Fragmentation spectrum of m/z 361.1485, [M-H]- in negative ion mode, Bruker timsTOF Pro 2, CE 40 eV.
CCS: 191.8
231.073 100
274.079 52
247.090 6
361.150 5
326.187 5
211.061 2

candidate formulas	C18H20F2N4O2 (+1.0 ppm), C13H26F3N2O4P (-6.8 ppm), C20H27ClN2S (-7.1 ppm), C24H18N4 (+7.3 ppm), C10H21F3N6O5 (+8.9 ppm); 78 CHNOPSFCl formulas within 10 ppm
formula	C18H20F2N4O2
fragments	274.079 C14H10F2N3O-; 231.073 C13H9F2N2-
smiles	N(C(=O)N1CCOCC1)C1CCc2nc(-c3ccc(F)cc3F)cn2C1
